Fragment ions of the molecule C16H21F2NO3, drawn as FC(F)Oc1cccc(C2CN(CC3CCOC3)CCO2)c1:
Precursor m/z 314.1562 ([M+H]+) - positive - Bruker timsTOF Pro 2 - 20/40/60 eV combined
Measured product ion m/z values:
m/z 77.0388 intensidad 84 = C6H5+
m/z 91.0545 intensidad 56 = C7H7+
m/z 103.0546 intensidad 286 = C8H7+
m/z 121.0654 intensidad 305
m/z 123.0610 intensidad 73
m/z 131.0496 intensidad 189 = C9H7O+
m/z 151.0561 intensidad 56
m/z 171.0624 intensidad 442 = C9H9F2O+
m/z 244.1151 intensidad 796 = C12H16F2NO2+
m/z 271.0751 intensidad 67
m/z 314.1567 intensidad 999 = C16H22F2NO3+
